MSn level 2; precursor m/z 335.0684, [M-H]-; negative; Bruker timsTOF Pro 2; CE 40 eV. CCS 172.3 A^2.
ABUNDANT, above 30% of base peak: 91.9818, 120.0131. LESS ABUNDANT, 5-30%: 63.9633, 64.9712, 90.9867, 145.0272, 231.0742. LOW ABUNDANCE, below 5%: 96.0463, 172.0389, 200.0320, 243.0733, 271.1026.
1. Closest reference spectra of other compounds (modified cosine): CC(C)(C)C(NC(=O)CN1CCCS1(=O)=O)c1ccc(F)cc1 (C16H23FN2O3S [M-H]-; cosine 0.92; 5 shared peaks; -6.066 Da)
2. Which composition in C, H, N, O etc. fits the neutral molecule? C13H15F3N2O3S
3. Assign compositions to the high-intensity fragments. 145.0272 C7H4F3-; 120.0131 C3H6NO2S-; 91.9818 CH2NO2S-; 64.9712 HO2S-; 63.9633 O2S-
4. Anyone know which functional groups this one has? amide; sulfonamide; benzene ring; trifluoromethyl
5. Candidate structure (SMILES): O=C(CN1CCCS1(=O)=O)NCc1ccc(C(F)(F)F)cc1
